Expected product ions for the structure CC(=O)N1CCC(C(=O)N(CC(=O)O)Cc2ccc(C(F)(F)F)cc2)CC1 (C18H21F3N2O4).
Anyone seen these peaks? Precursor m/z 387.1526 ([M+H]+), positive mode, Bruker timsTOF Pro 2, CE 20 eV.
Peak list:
* 387.153 100 <C18H22F3N2O4+>
* 112.076 65 <C6H10NO+>
* 154.087 59
* 369.143 13 <C18H20F3N2O3+>
* 126.092 12 <C7H12NO+>
* 367.147 11 <C18H21F2N2O4+>
* 234.075 10 <C10H11F3NO2+>
* 84.081 5 <C5H10N+>
* 172.098 3 <C8H14NO3+>
CCS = 186.7
